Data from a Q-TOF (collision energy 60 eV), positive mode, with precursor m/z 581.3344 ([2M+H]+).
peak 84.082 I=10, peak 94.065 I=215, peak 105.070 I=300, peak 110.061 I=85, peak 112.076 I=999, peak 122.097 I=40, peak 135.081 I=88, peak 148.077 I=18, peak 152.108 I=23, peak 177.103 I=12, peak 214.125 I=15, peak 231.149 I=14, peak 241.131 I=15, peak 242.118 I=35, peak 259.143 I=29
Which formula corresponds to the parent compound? C16H22N2O3. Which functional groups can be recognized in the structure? amide, methoxy, secondary amine, benzene ring, pyrrolidine. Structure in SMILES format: COCc1cccc(CNC(=O)C2CC3OCCC3N2)c1. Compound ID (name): rac-(3aR,5R,6aR)-N-{[3-(methoxymethyl)phenyl]methyl}-hexahydro-2H-furo[3,2-b]pyrrole-5-carboxamide.
